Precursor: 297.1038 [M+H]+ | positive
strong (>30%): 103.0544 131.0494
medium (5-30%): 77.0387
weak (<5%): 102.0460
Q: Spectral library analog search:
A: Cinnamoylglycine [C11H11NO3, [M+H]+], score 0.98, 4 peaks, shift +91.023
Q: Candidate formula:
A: C17H13FN2O2
Q: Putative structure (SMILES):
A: C=Cc1ccc(C(=O)N2CC(=O)Nc3c(F)cccc32)cc1
Q: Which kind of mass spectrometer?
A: Bruker timsTOF Pro 2
Q: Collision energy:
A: 40 eV
Q: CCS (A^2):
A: 166.2
